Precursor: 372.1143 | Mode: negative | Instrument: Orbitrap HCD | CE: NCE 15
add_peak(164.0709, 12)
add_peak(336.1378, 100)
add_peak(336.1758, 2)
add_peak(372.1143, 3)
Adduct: [M+Cl]-
Formula: C16H23N3O3S
Groups: ester, tertiary amine, aniline nitrogen, benzene ring, morpholine
Smiles: CCOC(=O)c1ccc(NC(=S)NCCN2CCOCC2)cc1
